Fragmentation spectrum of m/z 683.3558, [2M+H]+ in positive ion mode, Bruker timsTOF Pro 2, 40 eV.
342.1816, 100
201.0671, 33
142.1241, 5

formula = C19H23N3O3
precursor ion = C38H47N6O6+
fragments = 342.1816 C19H24N3O3+; 201.0671 C11H9N2O2+; 142.1241 C8H16NO+
groups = amide; methoxy; benzene ring; morpholine; pyrazole
smiles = COc1ccc(-c2n[nH]cc2C(=O)N2CCOC3CCCCC32)cc1
